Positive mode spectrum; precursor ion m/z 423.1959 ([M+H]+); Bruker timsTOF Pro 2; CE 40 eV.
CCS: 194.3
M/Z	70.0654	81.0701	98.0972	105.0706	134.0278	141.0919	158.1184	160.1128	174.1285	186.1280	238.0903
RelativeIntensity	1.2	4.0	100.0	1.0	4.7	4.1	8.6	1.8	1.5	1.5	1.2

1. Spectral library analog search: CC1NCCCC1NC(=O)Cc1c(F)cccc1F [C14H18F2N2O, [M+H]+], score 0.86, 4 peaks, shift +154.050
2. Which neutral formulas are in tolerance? C11H26ClF3N10O2 (+1.3 ppm), C21H30N2O5S (+2.6 ppm), C17H23F5N6O (+7.8 ppm), C19H22N10O2 (-9.7 ppm); 151 CHNOPSFCl formulas within 10 ppm
3. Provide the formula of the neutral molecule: C21H30N2O5S
4. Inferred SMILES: COC(=O)C1(NC(=O)CCc2ccc(S(=O)(=O)N3CCCC3)cc2)CCCCC1
